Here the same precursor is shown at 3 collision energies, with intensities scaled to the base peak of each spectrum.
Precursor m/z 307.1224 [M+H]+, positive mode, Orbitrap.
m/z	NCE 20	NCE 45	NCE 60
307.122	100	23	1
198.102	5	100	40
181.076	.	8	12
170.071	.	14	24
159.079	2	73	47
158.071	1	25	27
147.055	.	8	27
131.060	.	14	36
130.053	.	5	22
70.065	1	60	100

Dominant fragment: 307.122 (C14H19N4O2S+) at low energy, 70.065 (C4H8N+) at high energy.
- Give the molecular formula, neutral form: C14H18N4O2S
- SMILES: CN(C1CCN(c2cnc3ccccc3n2)C1)S(C)(=O)=O
